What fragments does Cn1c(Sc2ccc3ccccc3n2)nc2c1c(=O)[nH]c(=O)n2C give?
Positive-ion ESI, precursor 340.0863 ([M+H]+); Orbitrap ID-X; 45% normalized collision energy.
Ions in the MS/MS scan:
# STRONG (> 30 %)
128.0492 [C9H6N+], 146.0599, 180.0645 [C7H8N4O2+], 187.0328
# MEDIUM (5–30 %)
42.0336, 83.0599, 111.0549, 160.0217 [C9H6NS+], 161.0294 [C9H7NS+], 162.0373 [C9H8NS+], 174.0376, 179.0568 [C7H7N4O2+], 237.1145, 297.0826, 340.0888
